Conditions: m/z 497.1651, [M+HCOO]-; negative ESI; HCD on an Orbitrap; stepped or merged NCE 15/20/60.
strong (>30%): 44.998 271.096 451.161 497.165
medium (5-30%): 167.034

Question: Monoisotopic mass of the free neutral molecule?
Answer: 452.1682
Question: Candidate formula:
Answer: C22H28O10
Question: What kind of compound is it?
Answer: Organoheterocyclic compounds > Benzopyrans > 1-benzopyrans
Question: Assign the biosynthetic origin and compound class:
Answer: Polyketides / Chromanes
Question: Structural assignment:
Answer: COc1c2c(cc3oc(C)cc(=O)c13)OC(C(C)(C)OC1OC(CO)C(O)C(O)C1O)C2
Question: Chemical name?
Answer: 5-O-Methylvisammioside
Question: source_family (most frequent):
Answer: Apiaceae
